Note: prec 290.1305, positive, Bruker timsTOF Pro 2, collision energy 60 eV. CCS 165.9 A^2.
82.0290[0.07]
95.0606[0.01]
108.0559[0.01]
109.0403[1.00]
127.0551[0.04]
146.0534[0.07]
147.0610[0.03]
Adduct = [M+H]+
Formula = C15H16FN3O2
Fragments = 147.0610 C10H8F+; 146.0534 C10H7F+; 82.0290 C4H4NO+
Rdbe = 9
Smiles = Cc1[nH]ncc1C(=O)N1CC(O)CC1c1cccc(F)c1
